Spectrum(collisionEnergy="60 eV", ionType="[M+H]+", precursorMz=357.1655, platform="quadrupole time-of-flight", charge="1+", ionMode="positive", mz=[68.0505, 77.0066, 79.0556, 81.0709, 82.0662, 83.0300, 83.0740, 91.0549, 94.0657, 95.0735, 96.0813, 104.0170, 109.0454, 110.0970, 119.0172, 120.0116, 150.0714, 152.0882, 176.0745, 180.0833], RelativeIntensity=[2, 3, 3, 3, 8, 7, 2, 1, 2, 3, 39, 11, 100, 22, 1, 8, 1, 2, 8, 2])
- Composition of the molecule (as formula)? C17H25FN2O3S
- Translate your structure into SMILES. CCN(Cc1cccc(F)c1)C(=O)CN1CCS(=O)(=O)CC1(C)C
